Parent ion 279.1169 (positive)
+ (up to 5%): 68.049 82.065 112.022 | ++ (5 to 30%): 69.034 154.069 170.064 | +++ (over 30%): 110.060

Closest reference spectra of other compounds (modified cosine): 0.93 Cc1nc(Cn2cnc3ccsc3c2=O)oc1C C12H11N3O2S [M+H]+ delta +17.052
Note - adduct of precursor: [M+H]+
Monoisotopic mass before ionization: 278.1089
MolecularFormula: C14H18N2O2S
Best-matching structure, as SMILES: Cc1nc(Cn2c3c(sc2=O)CC(C)CC3)oc1C
Exam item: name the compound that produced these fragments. 3-[(4,5-dimethyl-1,3-oxazol-2-yl)methyl]-6-methyl-2,3,4,5,6,7-hexahydro-1,3-benzothiazol-2-one
Instrument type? Bruker timsTOF Pro 2
Which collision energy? 40 eV
CCS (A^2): 164.7
